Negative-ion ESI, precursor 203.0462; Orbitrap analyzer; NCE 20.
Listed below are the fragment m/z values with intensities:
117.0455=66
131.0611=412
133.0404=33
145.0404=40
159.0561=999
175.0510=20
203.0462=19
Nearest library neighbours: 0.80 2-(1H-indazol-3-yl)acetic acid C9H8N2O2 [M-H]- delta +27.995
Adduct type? [M-H]-
Candidate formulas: C10H8N2O3 (-0.1 ppm), C7H12ClF3O (+2.9 ppm), C5H11F3N2OS (-4.6 ppm); 6 CHNOPSFCl formulas within 5 ppm
Formula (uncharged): C10H8N2O3
Write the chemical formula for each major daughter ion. 159.0561 C9H7N2O-; 145.0404 C8H5N2O-; 131.0611 C8H7N2-; 117.0455 C7H5N2-
What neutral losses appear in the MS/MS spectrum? CO2 (carbon dioxide) to 159.0561
Give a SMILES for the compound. O=C(O)Cn1c(=O)cnc2ccccc21
